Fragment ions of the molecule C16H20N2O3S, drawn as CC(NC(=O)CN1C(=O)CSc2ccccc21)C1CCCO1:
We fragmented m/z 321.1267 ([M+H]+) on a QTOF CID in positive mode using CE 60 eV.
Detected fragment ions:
106.065:7 109.011:27 116.050:5 117.058:100 149.029:3 150.038:64 152.033:5
Collision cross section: 167.5
